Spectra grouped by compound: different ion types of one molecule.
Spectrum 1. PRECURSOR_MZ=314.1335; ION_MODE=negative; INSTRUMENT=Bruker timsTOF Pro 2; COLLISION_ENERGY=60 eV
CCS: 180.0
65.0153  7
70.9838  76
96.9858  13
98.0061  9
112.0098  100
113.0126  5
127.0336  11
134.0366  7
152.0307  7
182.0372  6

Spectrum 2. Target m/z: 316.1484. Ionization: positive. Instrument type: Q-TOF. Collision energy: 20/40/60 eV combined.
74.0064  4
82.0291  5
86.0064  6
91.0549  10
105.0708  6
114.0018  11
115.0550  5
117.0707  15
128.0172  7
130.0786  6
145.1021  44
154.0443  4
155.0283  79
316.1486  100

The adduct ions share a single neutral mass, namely 315.1408 from 314.1335 as [M-H]-, 315.1411 from 316.1484 as [M+H]+.
1. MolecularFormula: C17H21N3OS
2. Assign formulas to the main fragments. from the [M+H]+ precursor, 155.0283 C6H7N2OS+, 145.1021 C11H13+, 128.0172 C5H6NOS+, 117.0707 C9H9+, 91.0549 C7H7+
3. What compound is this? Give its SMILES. CNc1snc(C)c1C(=O)NCC1CCCc2ccccc21
